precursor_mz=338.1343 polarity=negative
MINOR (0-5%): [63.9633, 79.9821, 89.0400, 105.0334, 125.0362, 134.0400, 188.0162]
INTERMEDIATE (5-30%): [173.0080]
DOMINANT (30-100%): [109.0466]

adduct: [M-H]-
formula: C16H22FN3O2S
smiles: c1(CC(C)NS(=O)(=O)c2cc(F)ccc2C)c(C)nn(C)c1C
instrument: Bruker timsTOF Pro 2
collision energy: 60 eV
ccs: 175.5
